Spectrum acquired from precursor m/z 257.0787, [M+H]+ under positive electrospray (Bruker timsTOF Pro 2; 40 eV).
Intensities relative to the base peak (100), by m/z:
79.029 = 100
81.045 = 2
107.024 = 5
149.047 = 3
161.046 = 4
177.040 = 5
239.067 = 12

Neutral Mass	256.0709
Neutral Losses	H2O (water) to 239.067
Formula	C11H8N6O2
Rdbe	11
Groups	amide; furan
Smiles	c1ccc(-c2nnc(NC(=O)c3cnccn3)[nH]2)o1
